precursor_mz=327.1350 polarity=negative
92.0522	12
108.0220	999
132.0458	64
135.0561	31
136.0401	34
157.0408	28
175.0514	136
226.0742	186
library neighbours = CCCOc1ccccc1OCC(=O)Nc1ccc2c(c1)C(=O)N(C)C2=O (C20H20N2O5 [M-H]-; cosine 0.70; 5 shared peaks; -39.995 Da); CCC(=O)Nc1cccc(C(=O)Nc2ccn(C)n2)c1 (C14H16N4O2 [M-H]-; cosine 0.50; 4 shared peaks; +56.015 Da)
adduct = [M-H]-
candidate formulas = C18H20N2O4 (-0.1 ppm), C16H22F2N2OS (+0.6 ppm), C18H26ClFS (-1.5 ppm), C11H17F5N6 (-3.7 ppm); 53 CHNOPSFCl formulas within 10 ppm
formula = C18H20N2O4
smiles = CCCOc1ccc(OCC(=O)Nc2ccc(C(N)=O)cc2)cc1
instrument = Bruker timsTOF Pro 2
collision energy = 40 eV
ccs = 191.1
